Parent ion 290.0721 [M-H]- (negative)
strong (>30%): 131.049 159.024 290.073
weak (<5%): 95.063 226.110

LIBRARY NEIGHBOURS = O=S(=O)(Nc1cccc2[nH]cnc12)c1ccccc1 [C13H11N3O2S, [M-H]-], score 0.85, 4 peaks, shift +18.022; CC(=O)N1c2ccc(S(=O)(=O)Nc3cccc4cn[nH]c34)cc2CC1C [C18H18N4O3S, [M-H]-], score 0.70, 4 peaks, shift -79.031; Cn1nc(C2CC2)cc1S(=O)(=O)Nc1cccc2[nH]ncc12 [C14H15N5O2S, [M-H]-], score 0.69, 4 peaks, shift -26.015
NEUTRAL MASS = 291.0790
FORMULA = C12H13N5O2S
SMILES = n1(CC)cnc(S(=O)(=O)Nc2cccc3[nH]cnc23)c1
INSTRUMENT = Bruker timsTOF Pro 2
COLLISION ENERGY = 20 eV
CCS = 157.8
